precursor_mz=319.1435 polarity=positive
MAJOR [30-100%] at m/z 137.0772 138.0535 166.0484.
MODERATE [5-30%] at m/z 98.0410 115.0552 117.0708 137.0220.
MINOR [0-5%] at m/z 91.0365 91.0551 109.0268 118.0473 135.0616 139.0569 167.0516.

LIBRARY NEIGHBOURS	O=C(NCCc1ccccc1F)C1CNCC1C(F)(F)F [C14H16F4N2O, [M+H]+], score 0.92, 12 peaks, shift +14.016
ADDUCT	[M+H]+
CANDIDATE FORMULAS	C10H24F2N4OS2 (+0.8 ppm), C15H18F4N2O (+2.2 ppm), C12H25ClF2N2OS (+5.7 ppm), C9H24Cl2N6O2 (+7.7 ppm); 44 CHNOPSFCl formulas within 10 ppm
FORMULA	C15H18F4N2O
FRAGMENTS	166.0484 C6H7F3NO+; 138.0535 C5H7F3N+; 137.0220 C5H4F3O+; 109.0268 C4H4F3+; 91.0365 C4H5F2+
SMILES	Cc1cc(F)ccc1CCNC(=O)C1CNCC1C(F)(F)F
NAME	(3S,4S)-N-[2-(4-fluoro-2-methylphenyl)ethyl]-4-(trifluoromethyl)pyrrolidine-3-carboxamide
INSTRUMENT	Bruker timsTOF Pro 2
COLLISION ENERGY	40 eV
CCS	165.2
